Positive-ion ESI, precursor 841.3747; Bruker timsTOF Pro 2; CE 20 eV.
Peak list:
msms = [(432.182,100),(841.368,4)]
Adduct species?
[2M+Na]+
Assigned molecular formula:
C22H24FN5O2
